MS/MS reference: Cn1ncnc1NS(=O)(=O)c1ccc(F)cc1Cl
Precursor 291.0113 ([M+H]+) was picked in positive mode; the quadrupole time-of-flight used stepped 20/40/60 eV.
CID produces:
70.0397 6.6 (C2H4N3+); 97.0512 81.8 (C3H5N4+); 98.0590 73.5; 128.9902 5.9 (C6H3ClF+); 144.9856 2.3; 161.0137 3.0; 225.0340 2.1; 291.0118 100.0 (C9H9ClFN4O2S+)
CCS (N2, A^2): 154.2
